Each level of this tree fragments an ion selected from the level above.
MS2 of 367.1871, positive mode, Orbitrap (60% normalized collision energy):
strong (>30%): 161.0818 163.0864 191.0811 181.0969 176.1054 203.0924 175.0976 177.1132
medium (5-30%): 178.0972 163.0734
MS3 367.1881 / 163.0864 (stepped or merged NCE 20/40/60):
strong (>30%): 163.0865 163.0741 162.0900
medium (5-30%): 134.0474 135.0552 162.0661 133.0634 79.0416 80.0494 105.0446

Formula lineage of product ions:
C19H23N6O2+, minus C10H12N4O gives C9H11N2O+
{"adduct": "[M+H]+", "formula": "C19H22N6O2", "smiles": "CN(C)c1nc2ccc(NC(=O)c3cncc(N4CCOCC4)c3)cc2[nH]1"}
